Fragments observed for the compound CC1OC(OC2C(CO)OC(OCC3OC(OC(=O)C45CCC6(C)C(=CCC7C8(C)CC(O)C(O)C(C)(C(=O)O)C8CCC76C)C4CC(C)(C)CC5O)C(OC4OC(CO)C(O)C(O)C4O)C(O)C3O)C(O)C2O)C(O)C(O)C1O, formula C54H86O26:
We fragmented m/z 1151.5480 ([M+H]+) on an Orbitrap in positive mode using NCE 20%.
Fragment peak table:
71.0489 12
85.0282 56
127.0387 15
129.0544 100
145.0494 35
147.0651 64
163.0598 25
255.0863 21
273.0970 35
309.1183 94
325.1136 24
473.3269 14
